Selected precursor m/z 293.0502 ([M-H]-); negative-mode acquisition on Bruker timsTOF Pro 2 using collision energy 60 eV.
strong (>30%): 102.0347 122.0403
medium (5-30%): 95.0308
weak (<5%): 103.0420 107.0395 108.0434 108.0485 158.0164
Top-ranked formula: C14H12ClFN2O2. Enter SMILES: Cc1ccc(C(=O)N(C)c2ccc(F)c(Cl)c2)c(=O)[nH]1. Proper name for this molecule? N-(3-chloro-4-fluorophenyl)-N,6-dimethyl-2-oxo-1,2-dihydropyridine-3-carboxamide.
